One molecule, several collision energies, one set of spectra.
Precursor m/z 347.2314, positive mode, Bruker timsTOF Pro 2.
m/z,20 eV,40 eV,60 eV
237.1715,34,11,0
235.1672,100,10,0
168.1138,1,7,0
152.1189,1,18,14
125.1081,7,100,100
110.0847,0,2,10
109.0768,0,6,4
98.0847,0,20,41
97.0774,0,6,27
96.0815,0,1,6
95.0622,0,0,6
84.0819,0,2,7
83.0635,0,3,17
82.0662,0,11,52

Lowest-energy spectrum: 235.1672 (C11H19N6+) on top. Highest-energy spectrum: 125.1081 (C7H13N2+) on top.
Q: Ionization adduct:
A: [M+H]+
Q: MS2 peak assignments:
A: 237.1715 C12H21N4O+, 235.1672 C11H19N6+, 152.1189 C8H14N3+, 125.1081 C7H13N2+, 98.0847 C5H10N2+, 97.0774 C5H9N2+, 82.0662 C5H8N+
Q: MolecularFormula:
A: C16H26N8O
Q: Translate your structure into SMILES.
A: CC(C)c1noc(C(C)N2CCN(Cc3nnnn3C3CC3)CC2)n1
